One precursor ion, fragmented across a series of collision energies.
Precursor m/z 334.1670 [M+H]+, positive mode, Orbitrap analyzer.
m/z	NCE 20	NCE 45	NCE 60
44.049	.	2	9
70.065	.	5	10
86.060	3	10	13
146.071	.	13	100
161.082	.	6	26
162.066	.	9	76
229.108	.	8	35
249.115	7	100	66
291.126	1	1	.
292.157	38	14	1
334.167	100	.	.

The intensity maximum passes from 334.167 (C16H21FN5O2+) at low energy to 146.071 (C8H8N3+) at high energy.
Question: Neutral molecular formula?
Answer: C16H20FN5O2
Question: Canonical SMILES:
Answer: CC(=O)N1CCN(c2cc(-c3noc(C(C)(C)F)n3)ccn2)CC1
